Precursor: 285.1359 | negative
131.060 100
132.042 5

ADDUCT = [M-H]-
CANDIDATE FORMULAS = C15H18N4O2 (+0.7 ppm), C8H18N10S (-1.7 ppm), C12H24F2O3S (+6.1 ppm), C9H20F2N4O4 (-7.3 ppm), C13H17F3N4 (+9.2 ppm); 24 CHNOPSFCl formulas within 10 ppm
FORMULA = C15H18N4O2
PRECURSOR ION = C15H17N4O2-
GROUPS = amide, pyridine
NAME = N-ethyl-2-{3-[1-(pyridin-4-yl)cyclobutyl]-1,2,4-oxadiazol-5-yl}acetamide
SMILES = CCNC(=O)Cc1nc(C2(c3ccncc3)CCC2)no1
INSTRUMENT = Bruker timsTOF Pro 2
COLLISION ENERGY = 60 eV
CCS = 171.5
